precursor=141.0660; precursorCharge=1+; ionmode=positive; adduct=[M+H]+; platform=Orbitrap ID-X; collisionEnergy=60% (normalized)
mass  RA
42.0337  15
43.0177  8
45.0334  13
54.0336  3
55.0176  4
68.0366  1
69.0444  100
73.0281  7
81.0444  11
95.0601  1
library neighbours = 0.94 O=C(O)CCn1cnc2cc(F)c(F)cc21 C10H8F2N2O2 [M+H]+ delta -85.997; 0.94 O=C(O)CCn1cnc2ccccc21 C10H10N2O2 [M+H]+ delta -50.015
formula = C6H8N2O2
fragments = 81.0444 C4H5N2+; 69.0444 C3H5N2+; 45.0334 C2H5O+
smiles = O=C(O)CCn1ccnc1
